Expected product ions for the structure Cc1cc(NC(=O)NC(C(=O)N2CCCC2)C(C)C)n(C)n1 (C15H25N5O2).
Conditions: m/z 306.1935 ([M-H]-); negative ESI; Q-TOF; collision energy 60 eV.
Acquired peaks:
# m/e,relative abundance
95.049,100
108.056,9
110.072,34
Collision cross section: 182.0
